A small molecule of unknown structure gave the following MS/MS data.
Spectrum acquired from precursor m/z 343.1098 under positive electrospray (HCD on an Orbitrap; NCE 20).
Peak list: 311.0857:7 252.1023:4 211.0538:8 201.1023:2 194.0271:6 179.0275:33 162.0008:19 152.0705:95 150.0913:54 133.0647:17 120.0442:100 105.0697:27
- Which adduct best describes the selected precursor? [M+H]+
- Determine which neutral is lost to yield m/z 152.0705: C10H9NOS
- Formula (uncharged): C18H18N2O3S
- Unsaturation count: 11
- Anyone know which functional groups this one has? ester, amide, methoxy, aniline nitrogen, benzene ring
- In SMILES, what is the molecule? COC(=O)c1ccccc1NC(=S)NC(=O)CCc1ccccc1
- What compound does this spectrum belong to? methyl 2-({[(3-phenylpropanoyl)amino]carbothioyl}amino)benzoate
